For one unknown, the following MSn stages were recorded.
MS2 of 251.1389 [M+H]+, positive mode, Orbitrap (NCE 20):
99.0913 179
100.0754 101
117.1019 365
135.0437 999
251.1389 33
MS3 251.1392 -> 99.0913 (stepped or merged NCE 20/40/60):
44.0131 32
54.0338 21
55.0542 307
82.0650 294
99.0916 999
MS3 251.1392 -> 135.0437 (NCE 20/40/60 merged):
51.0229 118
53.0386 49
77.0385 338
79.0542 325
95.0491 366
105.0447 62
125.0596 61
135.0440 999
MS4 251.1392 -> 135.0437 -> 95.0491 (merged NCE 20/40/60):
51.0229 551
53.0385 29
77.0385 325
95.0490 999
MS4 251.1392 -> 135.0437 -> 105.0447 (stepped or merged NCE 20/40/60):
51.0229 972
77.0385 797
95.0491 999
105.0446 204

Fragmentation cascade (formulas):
C13H19N2O3+ -(C8H8O3)-> C5H11N2+
C13H19N2O3+ -(C5H12N2O)-> C8H7O2+ -(C2O)-> C6H7O+
formula	C13H18N2O3
smiles	c1c(C(=O)NCCCCC(N)=O)ccc(O)c1C
